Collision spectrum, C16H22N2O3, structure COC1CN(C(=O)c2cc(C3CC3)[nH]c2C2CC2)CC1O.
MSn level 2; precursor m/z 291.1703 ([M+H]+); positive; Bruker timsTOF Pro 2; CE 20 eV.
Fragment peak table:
**abundant** 144.0660 [C6H10NO3+], 174.0917 [C11H12NO+], 291.1710 [C16H23N2O3+]
**less abundant** 100.0398 [C4H6NO2+], 146.0967 [C10H12N+], 176.1073 [C11H14NO+]
